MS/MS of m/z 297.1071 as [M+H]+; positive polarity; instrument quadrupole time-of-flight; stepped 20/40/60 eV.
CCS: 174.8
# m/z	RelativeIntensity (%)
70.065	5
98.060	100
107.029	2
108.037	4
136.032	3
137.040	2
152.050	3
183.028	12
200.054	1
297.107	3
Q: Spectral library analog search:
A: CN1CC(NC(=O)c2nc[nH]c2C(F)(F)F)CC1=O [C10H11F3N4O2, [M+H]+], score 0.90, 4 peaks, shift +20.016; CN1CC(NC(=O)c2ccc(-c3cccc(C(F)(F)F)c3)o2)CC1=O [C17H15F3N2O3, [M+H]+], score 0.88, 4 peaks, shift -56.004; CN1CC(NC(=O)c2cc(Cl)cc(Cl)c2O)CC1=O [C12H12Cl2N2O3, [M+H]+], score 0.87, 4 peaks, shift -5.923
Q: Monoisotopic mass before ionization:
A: 296.0995
Q: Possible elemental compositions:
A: C12H11F3N6 (+0.3 ppm), C8H17ClN6O4 (-0.5 ppm), C14H17FN2O2S (+1.2 ppm), C12H21ClO6 (-9.6 ppm); 40 CHNOPSFCl formulas within 10 ppm
Q: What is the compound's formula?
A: C14H17FN2O2S
Q: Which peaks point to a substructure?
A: 70.065 = pyrrolinium (proline/pyrrolidine immonium)
Q: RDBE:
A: 7
Q: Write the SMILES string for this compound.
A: CSCc1cc(C(=O)NC2CC(=O)N(C)C2)ccc1F
